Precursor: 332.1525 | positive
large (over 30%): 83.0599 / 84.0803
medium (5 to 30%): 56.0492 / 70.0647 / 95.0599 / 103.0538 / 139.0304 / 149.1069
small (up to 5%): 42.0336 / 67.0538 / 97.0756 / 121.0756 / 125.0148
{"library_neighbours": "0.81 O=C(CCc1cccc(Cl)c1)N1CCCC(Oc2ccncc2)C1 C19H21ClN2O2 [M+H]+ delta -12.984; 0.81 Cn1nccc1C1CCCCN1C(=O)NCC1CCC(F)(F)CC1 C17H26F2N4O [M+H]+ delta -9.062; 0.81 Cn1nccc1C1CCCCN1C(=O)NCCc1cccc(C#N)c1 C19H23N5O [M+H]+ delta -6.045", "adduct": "[M+H]+", "neutral_mass": "331.1451", "candidate_formulas": "C18H22ClN3O (+0.3 ppm), C17H22N3O2P (+0.8 ppm), C12H23F2NO7 (+2.9 ppm); 21 CHNOPSFCl formulas within 5 ppm", "formula": "C18H22ClN3O", "fragments": "149.1069 C9H13N2+, 139.0304 C8H8Cl+, 103.0538 C8H7+, 95.0599 C5H7N2+, 84.0803 C5H10N+, 83.0599 C4H7N2+, 70.0647 C4H8N+, 56.0492 C3H6N+", "smiles": "C1(c2ccnn2C)CCCCN1C(=O)CCc1cccc(Cl)c1", "instrument": "Orbitrap ID-X", "collision_energy": "NCE 60%"}
